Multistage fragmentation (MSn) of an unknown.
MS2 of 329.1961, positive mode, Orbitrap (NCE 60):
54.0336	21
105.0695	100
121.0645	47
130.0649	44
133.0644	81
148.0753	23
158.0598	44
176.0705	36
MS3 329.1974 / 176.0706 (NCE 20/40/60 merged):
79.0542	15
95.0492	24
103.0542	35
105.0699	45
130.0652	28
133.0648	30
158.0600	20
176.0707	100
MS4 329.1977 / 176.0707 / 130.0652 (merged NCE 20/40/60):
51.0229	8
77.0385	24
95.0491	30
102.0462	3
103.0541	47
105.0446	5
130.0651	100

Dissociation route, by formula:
C18H25N4O2+, minus C8H15N3 gives C10H10NO2+, minus CH2O2 gives C9H8N+
Question: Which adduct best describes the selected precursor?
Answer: [M+H]+
Question: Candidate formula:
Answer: C18H24N4O2
Question: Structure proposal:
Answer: n1nc(CC(=O)N2CCc3cc(OCCC)ccc3C2)cn1CC
